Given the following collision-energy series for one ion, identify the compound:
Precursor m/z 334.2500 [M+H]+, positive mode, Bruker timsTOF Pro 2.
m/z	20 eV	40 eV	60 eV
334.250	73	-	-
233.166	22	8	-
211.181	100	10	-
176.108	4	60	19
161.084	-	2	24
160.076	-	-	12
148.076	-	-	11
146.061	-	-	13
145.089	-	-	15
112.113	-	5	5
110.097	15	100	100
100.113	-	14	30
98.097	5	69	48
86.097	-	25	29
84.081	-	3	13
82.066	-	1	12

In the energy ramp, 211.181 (C12H23N2O+) starts as the base peak and 110.097 (C7H12N+) ends as it.
Question: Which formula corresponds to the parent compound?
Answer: C19H31N3O2
Question: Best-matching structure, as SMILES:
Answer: c1ccc(OC)cc1NC1CCN(C(C)C(=O)NCC(C)C)CC1
